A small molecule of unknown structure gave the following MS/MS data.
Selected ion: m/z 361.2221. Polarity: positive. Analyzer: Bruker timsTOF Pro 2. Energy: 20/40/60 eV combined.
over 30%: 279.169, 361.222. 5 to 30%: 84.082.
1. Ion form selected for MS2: [M+H]+
2. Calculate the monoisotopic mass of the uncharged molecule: 360.2137
3. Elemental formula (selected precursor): C17H28F3N4O+
4. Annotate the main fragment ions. 279.169 C13H22F3N2O+; 84.082 C5H10N+
5. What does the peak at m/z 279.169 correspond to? C13H22F3N2O+
6. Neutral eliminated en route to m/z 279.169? C4H6N2
7. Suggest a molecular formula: C17H27F3N4O
8. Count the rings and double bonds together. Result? 5
9. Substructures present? urea; pyrrolidine; imidazole; trifluoromethyl
10. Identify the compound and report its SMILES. Cc1nccn1CC1CCCN1C(=O)NC(CC(C)(C)C)C(F)(F)F
